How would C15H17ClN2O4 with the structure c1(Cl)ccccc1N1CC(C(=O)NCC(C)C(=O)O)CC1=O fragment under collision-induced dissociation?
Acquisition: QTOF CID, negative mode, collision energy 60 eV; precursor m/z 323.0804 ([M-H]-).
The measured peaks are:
# S [over 30%]
98.024 [C4H4NO2-]
# M [5 to 30%]
110.024 [C5H4NO2-]; 126.011 [C6H5ClN-]; 70.029 [C3H4NO-]
# W [up to 5%]
90.035 [C6H4N-]
Ion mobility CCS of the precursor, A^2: 186.5
